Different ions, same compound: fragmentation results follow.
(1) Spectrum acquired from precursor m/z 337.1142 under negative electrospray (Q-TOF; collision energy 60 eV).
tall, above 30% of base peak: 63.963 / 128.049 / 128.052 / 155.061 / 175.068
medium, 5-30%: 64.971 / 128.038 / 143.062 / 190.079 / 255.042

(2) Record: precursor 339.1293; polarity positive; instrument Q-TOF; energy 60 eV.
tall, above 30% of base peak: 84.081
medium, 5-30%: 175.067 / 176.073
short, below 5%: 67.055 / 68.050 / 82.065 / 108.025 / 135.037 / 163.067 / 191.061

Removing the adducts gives 338.1215 from 337.1142 as [M-H]-, 338.1220 from 339.1293 as [M+H]+.
Proposed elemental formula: C15H19FN4O2S. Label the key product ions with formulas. from the [M-H]- precursor, 175.068 C10H8FN2-; 155.061 C10H7N2-; 143.062 C9H7N2-; 64.971 HO2S-; 63.963 O2S-. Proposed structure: Cc1cnn(-c2ccc(S(=O)(=O)NC3CCCNC3)cc2F)c1.
